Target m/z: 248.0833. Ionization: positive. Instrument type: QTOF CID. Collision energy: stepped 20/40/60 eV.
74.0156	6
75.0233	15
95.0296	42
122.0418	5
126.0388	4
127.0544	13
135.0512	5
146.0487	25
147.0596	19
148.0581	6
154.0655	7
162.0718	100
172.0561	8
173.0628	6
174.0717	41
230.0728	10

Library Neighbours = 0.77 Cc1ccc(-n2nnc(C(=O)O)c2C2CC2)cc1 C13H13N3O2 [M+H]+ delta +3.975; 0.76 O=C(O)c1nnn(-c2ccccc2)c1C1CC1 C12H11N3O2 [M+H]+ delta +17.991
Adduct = [M+H]+
Candidate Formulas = C12H10FN3O2 (+1.3 ppm), C6H16Cl2FN5 (-2.7 ppm), C9H11F2N3O3 (-3.3 ppm), C7H10F5N3O (+6.6 ppm); 16 CHNOPSFCl formulas within 10 ppm
Formula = C12H10FN3O2
Fragments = 230.0728 C12H9FN3O+, 95.0296 C6H4F+, 75.0233 C6H3+
Name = 5-cyclopropyl-1-(3-fluorophenyl)-1H-1,2,3-triazole-4-carboxylic acid
Smiles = O=C(O)c1nnn(-c2cccc(F)c2)c1C1CC1
